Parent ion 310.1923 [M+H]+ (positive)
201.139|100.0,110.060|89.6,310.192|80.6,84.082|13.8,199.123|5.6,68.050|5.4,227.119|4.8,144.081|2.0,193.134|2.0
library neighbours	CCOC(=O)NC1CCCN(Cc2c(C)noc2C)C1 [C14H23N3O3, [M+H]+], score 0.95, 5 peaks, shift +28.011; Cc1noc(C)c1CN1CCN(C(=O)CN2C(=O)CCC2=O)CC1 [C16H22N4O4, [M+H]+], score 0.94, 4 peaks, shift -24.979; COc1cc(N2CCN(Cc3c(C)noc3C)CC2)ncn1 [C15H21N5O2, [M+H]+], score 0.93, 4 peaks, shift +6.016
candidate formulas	C17H28NO2P (-2.4 ppm), C19H23N3O (+2.9 ppm), C9H21F2N9O (+4.2 ppm), C14H23F4N3 (+7.2 ppm); 14 CHNOPSFCl formulas within 10 ppm
formula	C19H23N3O
diagnostic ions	84.082 = tetrahydropyridinium (piperidine type)
rdbe	10
smiles	Cc1noc(C)c1CN1CCC(c2c[nH]c3ccccc23)CC1
instrument	Bruker timsTOF Pro 2
collision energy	20 eV
ccs	180.8
